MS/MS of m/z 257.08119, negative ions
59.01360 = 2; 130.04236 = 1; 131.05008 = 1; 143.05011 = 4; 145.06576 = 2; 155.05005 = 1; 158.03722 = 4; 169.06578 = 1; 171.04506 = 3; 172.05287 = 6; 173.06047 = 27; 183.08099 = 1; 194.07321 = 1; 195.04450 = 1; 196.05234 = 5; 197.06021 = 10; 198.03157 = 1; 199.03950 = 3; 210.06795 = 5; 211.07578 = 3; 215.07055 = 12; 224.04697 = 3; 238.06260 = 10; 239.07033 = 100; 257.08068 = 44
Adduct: [M-H]-
Formula: C15H14O4
Rdbe: 9
Class: Naphthols and derivatives
Name: Beijinchrome D
Smiles: CC(=O)c1c(O)cc2cccc3c2c1CC(C)(O)O3
Instrument: Orbitrap ID-X
Collision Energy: stepped or merged NCE 20/30/60
